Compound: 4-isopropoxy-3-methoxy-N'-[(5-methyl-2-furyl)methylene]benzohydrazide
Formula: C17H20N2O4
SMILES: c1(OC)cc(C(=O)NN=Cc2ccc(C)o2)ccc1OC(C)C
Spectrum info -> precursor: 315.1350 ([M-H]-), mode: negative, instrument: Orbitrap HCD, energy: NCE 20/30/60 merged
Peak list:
{315.135, 100}|{123.009, 47}|{230.069, 40}|{150.032, 31}|{273.124, 14}|{122.037, 12}|{272.080, 11}|{215.046, 9}|{81.034, 8}|{125.025, 6}|{67.019, 6}|{107.014, 5}
